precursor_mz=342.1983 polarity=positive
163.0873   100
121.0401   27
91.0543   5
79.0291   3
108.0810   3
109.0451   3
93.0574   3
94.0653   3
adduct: [M+H]+
candidate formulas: C20H24FN3O (+2.0 ppm), C23H23N3 (+5.4 ppm), C15H27N5O2S (+7.3 ppm), C17H28FN3OS (-7.9 ppm); 31 CHNOPSFCl formulas within 10 ppm
formula: C20H24FN3O
fragments: 163.0873 C9H11N2O+, 121.0401 C6H5N2O+, 91.0543 C7H7+, 79.0291 C4H3N2+
groups: amide; benzene ring; pyrrolidine; pyrazole; aryl fluoride
smiles: CC1CCc2n[nH]c(C(=O)N3CC(c4ccc(F)cc4)CC3C)c2C1
instrument: Bruker timsTOF Pro 2
collision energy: 60 eV
ccs: 185.8
